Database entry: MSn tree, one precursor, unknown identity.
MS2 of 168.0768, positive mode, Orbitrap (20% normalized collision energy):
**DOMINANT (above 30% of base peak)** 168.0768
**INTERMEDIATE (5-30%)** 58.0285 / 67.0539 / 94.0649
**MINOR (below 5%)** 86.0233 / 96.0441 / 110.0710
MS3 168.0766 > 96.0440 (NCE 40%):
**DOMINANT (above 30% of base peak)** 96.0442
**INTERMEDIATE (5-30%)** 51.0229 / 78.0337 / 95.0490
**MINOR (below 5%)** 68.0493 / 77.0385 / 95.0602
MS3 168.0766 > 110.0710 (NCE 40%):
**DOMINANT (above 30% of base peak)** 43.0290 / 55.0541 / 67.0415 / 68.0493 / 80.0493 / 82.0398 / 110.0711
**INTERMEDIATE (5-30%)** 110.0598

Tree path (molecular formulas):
C7H10N3O2+ -(C2H2O2)-> C5H8N3+
1. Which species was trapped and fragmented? [M+H]+
2. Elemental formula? C7H9N3O2
3. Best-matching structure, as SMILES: c1c(C2CC2)nnn1CC(=O)O
